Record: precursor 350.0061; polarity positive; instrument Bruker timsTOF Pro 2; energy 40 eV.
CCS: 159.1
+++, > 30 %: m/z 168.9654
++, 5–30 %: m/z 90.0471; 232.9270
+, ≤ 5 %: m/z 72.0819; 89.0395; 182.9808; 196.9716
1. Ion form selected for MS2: [M+H]+
2. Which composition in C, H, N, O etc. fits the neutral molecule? C12H16BrNO4S
3. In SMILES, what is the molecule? CCCN(CC(=O)O)S(=O)(=O)c1cccc(C)c1Br
